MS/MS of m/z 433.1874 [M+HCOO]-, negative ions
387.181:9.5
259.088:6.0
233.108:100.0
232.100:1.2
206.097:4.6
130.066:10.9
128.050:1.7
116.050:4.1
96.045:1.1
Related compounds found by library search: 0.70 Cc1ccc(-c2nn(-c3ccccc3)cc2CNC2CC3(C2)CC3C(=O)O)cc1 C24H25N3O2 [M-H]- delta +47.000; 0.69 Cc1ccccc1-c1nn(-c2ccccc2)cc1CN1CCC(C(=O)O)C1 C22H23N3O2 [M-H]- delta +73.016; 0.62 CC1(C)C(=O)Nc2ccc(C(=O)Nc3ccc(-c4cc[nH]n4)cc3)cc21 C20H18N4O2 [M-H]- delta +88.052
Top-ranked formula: C23H24N4O2
Neutral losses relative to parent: CH2O2 (formic acid from the adduct) to 387.181
Annotation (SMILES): Cc1ccccc1-c1nn(-c2ccccc2)cc1C(=O)NC1CCC(=O)N(C)C1
Instrument: Bruker timsTOF Pro 2
Energy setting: 40 eV
CCS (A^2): 215.4
